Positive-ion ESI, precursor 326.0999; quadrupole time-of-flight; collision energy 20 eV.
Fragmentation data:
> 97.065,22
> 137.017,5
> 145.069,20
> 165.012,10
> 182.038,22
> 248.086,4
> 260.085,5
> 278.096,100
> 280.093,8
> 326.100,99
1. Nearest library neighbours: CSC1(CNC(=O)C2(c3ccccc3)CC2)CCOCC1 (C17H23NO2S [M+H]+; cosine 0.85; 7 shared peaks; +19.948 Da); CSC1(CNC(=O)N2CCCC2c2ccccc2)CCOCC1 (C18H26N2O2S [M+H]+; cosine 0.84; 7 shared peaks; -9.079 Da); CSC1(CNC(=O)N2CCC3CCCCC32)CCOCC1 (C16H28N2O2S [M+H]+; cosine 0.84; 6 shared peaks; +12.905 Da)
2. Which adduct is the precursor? [M+H]+
3. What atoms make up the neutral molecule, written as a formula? C14H19N3O2S2
4. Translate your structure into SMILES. C1CC(CNC(=O)Cc2cn3ccsc3n2)(SC)CCO1
